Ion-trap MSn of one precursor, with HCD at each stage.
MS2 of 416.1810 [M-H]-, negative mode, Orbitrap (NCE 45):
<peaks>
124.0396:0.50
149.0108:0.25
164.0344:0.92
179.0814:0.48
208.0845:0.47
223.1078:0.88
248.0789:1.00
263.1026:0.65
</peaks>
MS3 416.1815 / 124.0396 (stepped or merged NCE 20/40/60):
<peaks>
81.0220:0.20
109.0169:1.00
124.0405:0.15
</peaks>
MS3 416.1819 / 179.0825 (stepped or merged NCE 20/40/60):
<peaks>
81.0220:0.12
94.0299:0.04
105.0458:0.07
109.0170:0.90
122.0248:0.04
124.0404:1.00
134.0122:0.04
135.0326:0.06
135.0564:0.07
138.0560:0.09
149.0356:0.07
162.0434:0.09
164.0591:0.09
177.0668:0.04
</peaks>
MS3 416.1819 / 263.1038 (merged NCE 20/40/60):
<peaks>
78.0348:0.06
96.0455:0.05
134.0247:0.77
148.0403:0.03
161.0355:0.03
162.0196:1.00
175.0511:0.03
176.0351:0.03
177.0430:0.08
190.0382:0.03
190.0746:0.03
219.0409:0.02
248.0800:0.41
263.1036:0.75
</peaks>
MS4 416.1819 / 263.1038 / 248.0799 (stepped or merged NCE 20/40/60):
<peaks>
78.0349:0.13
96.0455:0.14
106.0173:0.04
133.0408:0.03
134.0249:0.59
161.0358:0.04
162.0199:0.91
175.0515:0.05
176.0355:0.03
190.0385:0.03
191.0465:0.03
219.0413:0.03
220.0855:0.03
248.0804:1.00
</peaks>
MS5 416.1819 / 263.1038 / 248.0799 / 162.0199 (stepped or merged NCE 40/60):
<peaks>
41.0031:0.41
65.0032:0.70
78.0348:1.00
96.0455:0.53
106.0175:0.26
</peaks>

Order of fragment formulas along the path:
C21H26N3O6-, minus C15H20N2O4 gives C6H6NO2-
C21H26N3O6-, minus C12H15NO4 gives C9H11N2O2-
C21H26N3O6-, minus C8H11NO2 gives C13H15N2O4-, minus CH3 gives C12H12N2O4-, minus C4H8NO gives C8H4NO3-
1. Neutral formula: C21H27N3O6
2. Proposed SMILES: COc1ccc(NC(=O)Cn2cc(OC)c(=O)cc2CN2CCOCC2)cc1OC
